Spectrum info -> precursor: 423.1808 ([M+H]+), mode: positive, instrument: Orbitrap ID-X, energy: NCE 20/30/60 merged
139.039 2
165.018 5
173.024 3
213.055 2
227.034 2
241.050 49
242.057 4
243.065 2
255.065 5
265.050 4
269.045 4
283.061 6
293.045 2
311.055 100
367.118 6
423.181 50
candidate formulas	C16H28F2N6OS2 (+0.3 ppm), C25H26O6 (+1.4 ppm), C26H22N4O2 (-1.8 ppm), C13H21F3N10O3 (-3.5 ppm), C14H19F5N10 (+5.0 ppm); 89 CHNOPSFCl formulas within 5 ppm
formula	C25H26O6
np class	Shikimates and Phenylpropanoids > Flavonoids
smiles	CC(C)=CCc1c(-c2ccc(O)cc2O)oc2c(CC=C(C)C)c(O)cc(O)c2c1=O
name	Mulberrin
